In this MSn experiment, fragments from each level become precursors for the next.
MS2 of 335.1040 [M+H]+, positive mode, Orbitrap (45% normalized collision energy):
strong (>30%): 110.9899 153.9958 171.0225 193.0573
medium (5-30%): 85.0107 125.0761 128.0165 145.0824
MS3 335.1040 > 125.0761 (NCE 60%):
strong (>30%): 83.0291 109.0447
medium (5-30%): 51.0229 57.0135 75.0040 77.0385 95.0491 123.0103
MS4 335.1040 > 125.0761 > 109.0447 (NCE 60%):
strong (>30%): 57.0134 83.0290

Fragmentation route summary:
C14H18F3N2O2S+ -(C6H8F2N2O2S)-> C8H10F+ -(CH4)-> C7H6F+
Question: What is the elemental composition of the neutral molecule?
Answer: C14H17F3N2O2S
Question: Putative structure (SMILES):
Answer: NC(=O)c1ccc(C(=O)NCC2CCC(C(F)(F)F)CC2)s1
